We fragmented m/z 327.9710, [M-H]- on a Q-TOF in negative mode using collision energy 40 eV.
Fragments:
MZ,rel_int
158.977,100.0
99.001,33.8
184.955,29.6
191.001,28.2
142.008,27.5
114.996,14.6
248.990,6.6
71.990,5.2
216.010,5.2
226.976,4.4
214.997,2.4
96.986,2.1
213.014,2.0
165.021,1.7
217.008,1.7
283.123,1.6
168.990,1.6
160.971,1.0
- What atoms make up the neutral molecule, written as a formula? C12H9Cl2N3O2S
- Write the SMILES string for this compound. NC(=O)c1csc(NC(=O)Cc2cccc(Cl)c2Cl)n1
- Name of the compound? 2-[2-(2,3-dichlorophenyl)acetamido]-1,3-thiazole-4-carboxamide
